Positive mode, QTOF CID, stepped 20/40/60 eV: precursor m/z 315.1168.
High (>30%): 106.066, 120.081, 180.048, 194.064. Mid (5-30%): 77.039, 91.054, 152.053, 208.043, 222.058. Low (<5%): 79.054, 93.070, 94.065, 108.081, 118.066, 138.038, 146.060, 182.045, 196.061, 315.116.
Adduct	[M+H]+
Formula	C17H18N2O2S
Smiles	Cc1ccc(NC(=O)CSCC(=O)Nc2ccccc2)cc1
